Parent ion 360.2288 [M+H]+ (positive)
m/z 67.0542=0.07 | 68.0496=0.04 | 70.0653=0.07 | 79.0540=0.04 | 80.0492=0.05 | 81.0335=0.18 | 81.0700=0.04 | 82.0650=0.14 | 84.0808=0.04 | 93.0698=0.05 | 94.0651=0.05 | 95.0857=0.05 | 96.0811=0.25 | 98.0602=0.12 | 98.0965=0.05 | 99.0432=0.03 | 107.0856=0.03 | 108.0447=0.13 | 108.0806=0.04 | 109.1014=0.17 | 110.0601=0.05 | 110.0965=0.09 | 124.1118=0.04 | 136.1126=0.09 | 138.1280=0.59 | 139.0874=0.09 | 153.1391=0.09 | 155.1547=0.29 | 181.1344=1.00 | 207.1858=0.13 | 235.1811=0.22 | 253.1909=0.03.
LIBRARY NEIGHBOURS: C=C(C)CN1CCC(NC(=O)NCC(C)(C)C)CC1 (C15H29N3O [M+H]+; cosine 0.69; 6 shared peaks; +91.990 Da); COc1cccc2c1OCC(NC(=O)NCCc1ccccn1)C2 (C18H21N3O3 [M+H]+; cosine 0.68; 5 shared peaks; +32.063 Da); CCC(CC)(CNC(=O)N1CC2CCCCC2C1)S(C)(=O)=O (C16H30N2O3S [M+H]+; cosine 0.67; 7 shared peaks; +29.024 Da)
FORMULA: C20H29N3O3
FRAGMENTS: 235.1811 C14H23N2O+, 181.1344 C10H17N2O+, 155.1547 C9H19N2+, 138.1280 C9H16N+, 109.1014 C8H13+, 96.0811 C6H10N+, 82.0650 C5H8N+, 81.0335 C5H5O+
RDBE: 8
GROUPS: amide; alcohol; piperidine; pyrrolidine
SMILES: Cc1cc[nH]c1C(=O)N1CCC2(CC1)CC(C)N(C(=O)C1CC(O)C1)C2
INSTRUMENT: Bruker timsTOF Pro 2
COLLISION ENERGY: 60 eV
CCS: 189.3
